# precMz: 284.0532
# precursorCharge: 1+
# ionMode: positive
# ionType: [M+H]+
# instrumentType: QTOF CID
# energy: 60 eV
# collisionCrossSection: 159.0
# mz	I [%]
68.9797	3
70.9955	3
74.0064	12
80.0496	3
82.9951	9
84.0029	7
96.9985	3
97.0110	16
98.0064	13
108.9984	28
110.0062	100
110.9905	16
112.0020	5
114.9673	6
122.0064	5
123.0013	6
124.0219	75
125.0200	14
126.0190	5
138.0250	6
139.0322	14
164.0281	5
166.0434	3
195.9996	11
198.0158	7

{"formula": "C11H13N3O2S2", "smiles": "COC(=O)C(C)Sc1nnc(-c2cccs2)n1C"}
